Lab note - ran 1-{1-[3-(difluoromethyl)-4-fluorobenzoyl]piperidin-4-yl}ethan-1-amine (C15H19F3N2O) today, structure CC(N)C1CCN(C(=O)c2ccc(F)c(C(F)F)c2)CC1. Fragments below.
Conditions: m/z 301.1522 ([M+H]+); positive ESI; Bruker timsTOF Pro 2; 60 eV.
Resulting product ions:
mz,intensity,formula
95.029,5,C6H4F+
125.020,7,C7H3F2+
145.026,100,C7H4F3+
173.021,25,C8H4F3O+
173.033,3,
